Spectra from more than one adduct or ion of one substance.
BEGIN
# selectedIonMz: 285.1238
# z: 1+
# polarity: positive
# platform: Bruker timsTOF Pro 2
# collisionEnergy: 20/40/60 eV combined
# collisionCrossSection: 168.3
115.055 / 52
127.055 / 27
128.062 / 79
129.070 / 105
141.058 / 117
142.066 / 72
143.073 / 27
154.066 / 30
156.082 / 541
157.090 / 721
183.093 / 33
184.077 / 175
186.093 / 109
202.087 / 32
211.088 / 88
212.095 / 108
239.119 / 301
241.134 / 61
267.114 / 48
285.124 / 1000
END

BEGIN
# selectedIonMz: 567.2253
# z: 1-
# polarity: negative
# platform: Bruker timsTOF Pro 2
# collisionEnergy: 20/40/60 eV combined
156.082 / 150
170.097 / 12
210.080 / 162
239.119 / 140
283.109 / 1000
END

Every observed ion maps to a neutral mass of 284.1165 from 285.1238 as [M+H]+, 284.1163 from 567.2253 as [2M-H]-.
Q: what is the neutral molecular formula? C16H16N2O3. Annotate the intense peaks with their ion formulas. from the [M+H]+ precursor, 239.119 C15H15N2O+, 184.077 C12H10NO+, 157.090 C11H11N+, 156.082 C11H10N+, 141.058 C10H7N+. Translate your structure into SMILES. Cc1ccc2nc(C)c(C(=O)NC3(C(=O)O)CC3)cc2c1.
